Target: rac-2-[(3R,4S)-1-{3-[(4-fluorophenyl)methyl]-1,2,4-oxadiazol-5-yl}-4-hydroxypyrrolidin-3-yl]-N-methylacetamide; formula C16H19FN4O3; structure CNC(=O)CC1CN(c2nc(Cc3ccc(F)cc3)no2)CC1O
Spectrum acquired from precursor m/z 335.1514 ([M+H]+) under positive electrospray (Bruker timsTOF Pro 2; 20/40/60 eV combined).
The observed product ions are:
<peak mz="83.0304" i="9"/>
<peak mz="109.0459" i="93"/> = C7H6F+
<peak mz="110.0560" i="11"/>
<peak mz="159.1141" i="5"/> = C7H15N2O2+
<peak mz="177.0470" i="15"/> = C9H6FN2O+
<peak mz="185.0930" i="59"/>
<peak mz="317.1420" i="7"/> = C16H18FN4O2+
<peak mz="335.1520" i="100"/> = C16H20FN4O3+
Ion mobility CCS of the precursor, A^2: 172.8
